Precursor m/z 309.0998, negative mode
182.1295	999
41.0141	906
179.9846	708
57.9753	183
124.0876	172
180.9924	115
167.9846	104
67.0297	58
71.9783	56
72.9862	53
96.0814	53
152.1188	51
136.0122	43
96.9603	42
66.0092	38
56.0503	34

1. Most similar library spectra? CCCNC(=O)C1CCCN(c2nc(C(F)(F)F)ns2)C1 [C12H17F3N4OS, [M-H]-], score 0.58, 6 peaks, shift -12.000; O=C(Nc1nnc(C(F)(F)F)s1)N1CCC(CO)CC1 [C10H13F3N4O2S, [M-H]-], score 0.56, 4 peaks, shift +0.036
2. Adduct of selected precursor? [M-H]-
3. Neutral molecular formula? C11H17F3N4OS
4. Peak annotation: 179.9846 C4HF3N3S-; 167.9846 C3HF3N3S-; 96.0814 C6H10N-; 56.0503 C3H6N-
5. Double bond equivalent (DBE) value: 4
6. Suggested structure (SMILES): CC1(C)CN(CCNc2nc(C(F)(F)F)ns2)CCO1
7. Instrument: Orbitrap ID-X
8. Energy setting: NCE 60
